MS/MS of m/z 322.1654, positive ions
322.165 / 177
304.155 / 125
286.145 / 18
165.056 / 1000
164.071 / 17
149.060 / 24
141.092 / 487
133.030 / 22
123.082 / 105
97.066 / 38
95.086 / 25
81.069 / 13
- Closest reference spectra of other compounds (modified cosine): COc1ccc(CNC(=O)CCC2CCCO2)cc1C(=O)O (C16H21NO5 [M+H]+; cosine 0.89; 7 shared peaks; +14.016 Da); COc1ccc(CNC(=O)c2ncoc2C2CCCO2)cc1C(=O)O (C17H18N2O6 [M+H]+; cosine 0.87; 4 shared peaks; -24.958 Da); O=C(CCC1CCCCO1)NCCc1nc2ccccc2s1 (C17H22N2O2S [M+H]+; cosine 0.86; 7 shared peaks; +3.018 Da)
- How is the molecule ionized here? [M+H]+
- Molecular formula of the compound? C17H23NO5
- Exercise: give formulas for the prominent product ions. 304.155 C17H22NO4+; 165.056 C9H9O3+; 141.092 C8H13O2+; 123.082 C8H11O+; 97.066 C6H9O+
- Which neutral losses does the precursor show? H2O (water) to 304.155
- Suggested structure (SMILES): COc1ccc(CNC(=O)CCC2CCCCO2)cc1C(=O)O
- Instrument: Bruker timsTOF Pro 2
- Which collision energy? 20 eV
- CCS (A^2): 180.0
